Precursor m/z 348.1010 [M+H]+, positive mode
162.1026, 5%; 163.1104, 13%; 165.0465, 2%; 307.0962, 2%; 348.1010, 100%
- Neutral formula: C16H17N3O4S
- SMILES: O1COc2c1cccc2S(=O)(=O)Nc1ccc(N2CCCC2)nc1
- Instrument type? Orbitrap ID-X
- Which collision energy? NCE 20%
